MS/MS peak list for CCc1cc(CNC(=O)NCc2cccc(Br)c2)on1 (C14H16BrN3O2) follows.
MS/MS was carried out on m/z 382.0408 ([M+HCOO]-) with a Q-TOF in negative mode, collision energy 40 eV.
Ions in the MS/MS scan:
ABUNDANT [above 30% of base peak]: m/z 78.9180 [Br-], 96.0081, 209.9553 [C8H5BrNO-]
LESS ABUNDANT [5-30%]: m/z 99.0074, 181.9616 [C7H5BrN-], 238.9843 [C9H8BrN2O-], 336.0373 [C14H15BrN3O2-]
CCS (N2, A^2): 184.8
